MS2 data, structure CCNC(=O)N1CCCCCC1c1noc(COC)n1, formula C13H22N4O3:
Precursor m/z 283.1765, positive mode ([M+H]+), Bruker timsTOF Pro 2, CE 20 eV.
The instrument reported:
98.096|100[C6H12N+] 212.140|21[C10H18N3O2+] 169.134|13[C9H17N2O+] 238.120|5[C11H16N3O3+] 142.123|4[C8H16NO+]
